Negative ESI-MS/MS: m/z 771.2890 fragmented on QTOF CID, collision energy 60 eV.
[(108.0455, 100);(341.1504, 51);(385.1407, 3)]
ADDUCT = [2M-H]-
FORMULA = C20H22N2O6
PRECURSOR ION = C40H43N4O12-
SMILES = O=c1cccc(C(=O)N2CCc3cc(OC)c(OC)cc3C2CC(=O)O)n1C
